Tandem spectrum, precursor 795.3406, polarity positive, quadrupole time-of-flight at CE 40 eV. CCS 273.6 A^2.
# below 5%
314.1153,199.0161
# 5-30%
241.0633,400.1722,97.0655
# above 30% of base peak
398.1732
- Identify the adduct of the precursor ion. [2M+H]+
- Composition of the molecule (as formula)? C20H28ClNO5
- Ion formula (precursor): C40H57Cl2N2O10+
- Which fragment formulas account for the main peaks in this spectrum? 398.1732 C20H29ClNO5+, 241.0633 C12H14ClO3+, 97.0655 C6H9O+
- Which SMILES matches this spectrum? CCCOc1c(Cl)cc(C(=O)N2CCOC3(CCCOC3)C2)cc1OCC
